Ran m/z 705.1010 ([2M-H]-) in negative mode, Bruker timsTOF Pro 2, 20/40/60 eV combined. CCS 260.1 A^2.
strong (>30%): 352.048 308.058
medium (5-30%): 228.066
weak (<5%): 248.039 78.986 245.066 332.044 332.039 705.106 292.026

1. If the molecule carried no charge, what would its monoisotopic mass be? 353.0545
2. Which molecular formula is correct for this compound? C13H14F3NO5S
3. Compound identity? 3-methanesulfonyl-5-(4,4,4-trifluoro-3-methylbutanamido)benzoic acid
4. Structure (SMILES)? CC(CC(=O)Nc1cc(C(=O)O)cc(S(C)(=O)=O)c1)C(F)(F)F
